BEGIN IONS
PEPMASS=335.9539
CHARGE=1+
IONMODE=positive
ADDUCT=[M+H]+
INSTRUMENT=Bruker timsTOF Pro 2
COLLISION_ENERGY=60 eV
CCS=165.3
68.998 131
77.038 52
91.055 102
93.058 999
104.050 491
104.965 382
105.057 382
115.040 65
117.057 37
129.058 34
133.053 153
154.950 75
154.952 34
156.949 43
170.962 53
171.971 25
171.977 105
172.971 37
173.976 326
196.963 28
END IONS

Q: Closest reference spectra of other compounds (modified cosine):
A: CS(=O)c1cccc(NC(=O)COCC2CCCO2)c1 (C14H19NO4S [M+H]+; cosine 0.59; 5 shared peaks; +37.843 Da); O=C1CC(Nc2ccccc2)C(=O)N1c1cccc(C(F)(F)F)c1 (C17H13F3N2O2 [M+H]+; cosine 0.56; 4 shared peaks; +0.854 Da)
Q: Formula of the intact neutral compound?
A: C10H10BrNO5S
Q: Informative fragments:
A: 77.038 = phenyl
Q: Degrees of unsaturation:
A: 6
Q: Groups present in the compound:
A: carboxylic acid, amide, sulfone, benzene ring, aryl bromide
Q: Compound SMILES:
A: O=C(O)CS(=O)(=O)CC(=O)Nc1ccc(Br)cc1
